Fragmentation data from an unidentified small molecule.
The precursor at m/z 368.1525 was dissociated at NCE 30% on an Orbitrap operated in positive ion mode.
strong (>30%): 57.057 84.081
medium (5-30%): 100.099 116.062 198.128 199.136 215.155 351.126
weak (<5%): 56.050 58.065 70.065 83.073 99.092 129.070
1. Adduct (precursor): [M+H]+
2. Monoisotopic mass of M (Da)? 367.1451
3. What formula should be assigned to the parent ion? C21H23ClN3O+
4. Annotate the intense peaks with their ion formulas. 199.136 C14H17N+; 198.128 C14H16N+; 100.099 C5H12N2+; 84.081 C5H10N+; 57.057 C3H7N+
5. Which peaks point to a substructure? 84.081 = tetrahydropyridinium (piperidine type)
6. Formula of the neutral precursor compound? C21H22ClN3O
7. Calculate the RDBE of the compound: 12
8. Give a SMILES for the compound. c1cccc2c1CC(N1CCCC(N)C1)C2Oc1ccc(C#N)cc1Cl
